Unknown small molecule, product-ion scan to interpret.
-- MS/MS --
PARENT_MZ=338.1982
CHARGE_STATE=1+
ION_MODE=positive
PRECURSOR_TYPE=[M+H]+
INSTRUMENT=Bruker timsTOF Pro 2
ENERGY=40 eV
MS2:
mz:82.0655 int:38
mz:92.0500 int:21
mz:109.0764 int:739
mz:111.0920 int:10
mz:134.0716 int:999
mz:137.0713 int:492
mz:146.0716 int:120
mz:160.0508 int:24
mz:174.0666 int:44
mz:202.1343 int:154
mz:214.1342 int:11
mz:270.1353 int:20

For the [M+H]+ case the neutral comes to 338.1982 - 1.0073 = 337.1909 Da.
10 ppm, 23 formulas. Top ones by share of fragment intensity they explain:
C16H24FN5O2 -1.4 ppm, 99%
C19H23N5O +2.0 ppm, 100%
C17H28N3O2P -2.9 ppm, 100%
C16H27N5OS -8.0 ppm, 99%
Fragment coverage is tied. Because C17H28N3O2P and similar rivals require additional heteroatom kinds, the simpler C19H23N5O is chosen (+2.0 ppm; RDBE 11).
With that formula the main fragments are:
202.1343 C12H16N3+, loss of C7H8N2O
146.0716 C8H8N3+, loss of C11H16N2O
137.0713 C7H9N2O+, loss of C12H15N3
134.0716 C7H8N3+, loss of C12H16N2O
109.0764 C6H9N2+, loss of C13H15N3O
Match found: C19H23N5O / Cc1cc(C)n(CC(=O)Nc2nc3ccccc3n2C2CCCC2)n1
